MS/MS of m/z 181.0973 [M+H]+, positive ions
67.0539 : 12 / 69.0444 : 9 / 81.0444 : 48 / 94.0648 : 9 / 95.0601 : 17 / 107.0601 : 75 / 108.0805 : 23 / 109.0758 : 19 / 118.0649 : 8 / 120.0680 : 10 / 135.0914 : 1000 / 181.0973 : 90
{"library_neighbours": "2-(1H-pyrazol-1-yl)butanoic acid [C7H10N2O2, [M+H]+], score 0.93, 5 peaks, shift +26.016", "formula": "C9H12N2O2", "rdbe": "5", "groups": "carboxylic acid, pyrazole", "smiles": "CC(C(=O)O)n1ccc(C2CC2)n1", "instrument": "Orbitrap ID-X", "collision_energy": "NCE 30"}
